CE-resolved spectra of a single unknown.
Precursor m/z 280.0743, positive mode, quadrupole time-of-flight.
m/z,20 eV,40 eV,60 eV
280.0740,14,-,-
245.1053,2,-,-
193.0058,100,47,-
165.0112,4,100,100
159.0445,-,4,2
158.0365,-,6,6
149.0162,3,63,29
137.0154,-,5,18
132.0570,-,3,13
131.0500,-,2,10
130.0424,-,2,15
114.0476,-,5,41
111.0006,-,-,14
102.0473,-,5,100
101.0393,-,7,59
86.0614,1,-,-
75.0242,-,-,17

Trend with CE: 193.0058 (C10H6ClO2+) dominant early, 102.0473 (C8H6+) dominant late.
adduct: [M+H]+
fragments: 193.0058 C10H6ClO2+, 165.0112 C9H6ClO+, 149.0162 C9H6Cl+, 137.0154 C8H6Cl+, 131.0500 C9H7O+, 114.0476 C9H6+, 111.0006 C6H4Cl+, 102.0473 C8H6+
formula: C14H14ClNO3
smiles: O=C(C1=Cc2cc(Cl)ccc2OC1)N1CCOCC1
